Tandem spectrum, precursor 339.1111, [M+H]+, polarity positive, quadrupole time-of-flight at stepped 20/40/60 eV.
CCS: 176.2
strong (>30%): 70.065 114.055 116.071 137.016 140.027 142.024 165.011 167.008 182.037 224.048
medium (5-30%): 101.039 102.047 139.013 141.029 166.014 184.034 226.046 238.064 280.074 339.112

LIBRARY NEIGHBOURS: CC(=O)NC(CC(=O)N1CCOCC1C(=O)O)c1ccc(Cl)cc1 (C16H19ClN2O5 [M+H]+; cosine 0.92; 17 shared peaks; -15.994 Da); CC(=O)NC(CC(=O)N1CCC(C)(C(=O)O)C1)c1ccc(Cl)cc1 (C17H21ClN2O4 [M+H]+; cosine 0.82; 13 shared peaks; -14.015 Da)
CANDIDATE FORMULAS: C16H19ClN2O4 (+1.4 ppm), C11H19ClF4N2O3 (+5.3 ppm), C16H19ClF4O (-6.6 ppm), C13H20ClF5O2 (-10.0 ppm); 82 CHNOPSFCl formulas within 10 ppm
FORMULA: C16H19ClN2O4
FRAGMENTS: 165.011 C9H6ClO+, 140.027 C7H7ClN+, 116.071 C5H10NO2+, 114.055 C5H8NO2+, 70.065 C4H8N+
DIAGNOSTIC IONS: 70.065 = pyrrolinium (proline/pyrrolidine immonium)
RDBE: 8
NAME: (2R)-1-[3-(4-chlorophenyl)-3-acetamidopropanoyl]pyrrolidine-2-carboxylic acid
SMILES: CC(=O)NC(CC(=O)N1CCCC1C(=O)O)c1ccc(Cl)cc1
